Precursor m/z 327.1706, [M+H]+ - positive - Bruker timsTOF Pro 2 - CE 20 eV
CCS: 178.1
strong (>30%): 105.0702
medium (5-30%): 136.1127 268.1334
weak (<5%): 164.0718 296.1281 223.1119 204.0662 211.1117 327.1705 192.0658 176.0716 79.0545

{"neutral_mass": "326.1630", "formula": "C19H22N2O3", "smiles": "Cc1ccccc1CN(C)C(=O)CNC(=O)COc1ccccc1", "name": "N-({methyl[(2-methylphenyl)methyl]carbamoyl}methyl)-2-phenoxyacetamide"}
